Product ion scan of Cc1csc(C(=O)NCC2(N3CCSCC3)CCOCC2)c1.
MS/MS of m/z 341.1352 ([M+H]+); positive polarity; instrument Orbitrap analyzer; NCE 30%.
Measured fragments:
strong (>30%): 97.0645 [C6H9O+] 104.0526 [C4H10NS+] 125.0053 [C6H5OS+] 208.0791 [C11H14NOS+] 238.0896 [C12H16NO2S+]
medium (5-30%): 96.0805 [C6H10N+] 142.0320 [C6H8NOS+] 341.1352 [C16H25N2O2S2+]
weak (<5%): 91.0538 192.0113 209.0380 220.0794 [C12H14NOS+]
